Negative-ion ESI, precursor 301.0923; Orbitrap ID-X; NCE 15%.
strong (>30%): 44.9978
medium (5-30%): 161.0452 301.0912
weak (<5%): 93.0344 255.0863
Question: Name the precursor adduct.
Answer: [M+HCOO]-
Question: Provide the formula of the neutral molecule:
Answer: C12H16O6
Question: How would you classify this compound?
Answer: Organooxygen compounds / Carbohydrates and carbohydrate conjugates
Question: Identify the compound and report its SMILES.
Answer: OCC1OC(Oc2ccccc2)C(O)C(O)C1O
Question: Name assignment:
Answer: Phenyl beta-D-glucopyranoside
